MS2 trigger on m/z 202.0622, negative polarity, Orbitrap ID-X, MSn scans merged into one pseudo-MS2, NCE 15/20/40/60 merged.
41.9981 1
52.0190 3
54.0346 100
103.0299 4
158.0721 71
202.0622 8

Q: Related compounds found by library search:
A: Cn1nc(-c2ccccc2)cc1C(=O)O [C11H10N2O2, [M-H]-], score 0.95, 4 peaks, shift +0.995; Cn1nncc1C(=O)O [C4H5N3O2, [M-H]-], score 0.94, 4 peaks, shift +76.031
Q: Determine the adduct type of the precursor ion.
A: [M-H]-
Q: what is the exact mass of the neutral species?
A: 203.0695
Q: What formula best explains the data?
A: C10H9N3O2
Q: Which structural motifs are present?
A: carboxylic acid; pyridine; pyrazole
Q: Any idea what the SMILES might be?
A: Cn1nc(-c2ccncc2)cc1C(=O)O
